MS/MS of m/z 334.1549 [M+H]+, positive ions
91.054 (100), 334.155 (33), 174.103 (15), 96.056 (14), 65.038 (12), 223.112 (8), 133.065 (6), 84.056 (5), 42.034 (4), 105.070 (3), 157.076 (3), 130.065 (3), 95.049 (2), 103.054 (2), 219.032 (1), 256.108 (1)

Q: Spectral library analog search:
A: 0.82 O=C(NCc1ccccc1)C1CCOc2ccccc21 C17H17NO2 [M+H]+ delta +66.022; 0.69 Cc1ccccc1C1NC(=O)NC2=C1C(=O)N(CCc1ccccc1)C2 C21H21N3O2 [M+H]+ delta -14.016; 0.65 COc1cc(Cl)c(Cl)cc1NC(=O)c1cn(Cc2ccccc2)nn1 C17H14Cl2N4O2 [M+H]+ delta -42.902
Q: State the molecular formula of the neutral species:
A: C20H19N3O2
Q: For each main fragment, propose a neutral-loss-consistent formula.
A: 174.103 C10H12N3+; 133.065 C9H9O+; 96.056 C4H6N3+; 91.054 C7H7+; 65.038 C5H5+
Q: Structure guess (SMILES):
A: c12ccccc1C(C(=O)Nc1cnn(Cc3ccccc3)c1)CCO2
Q: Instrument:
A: Orbitrap ID-X, MSn scans merged into one pseudo-MS2
Q: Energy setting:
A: NCE 15/20/30/40/60 merged
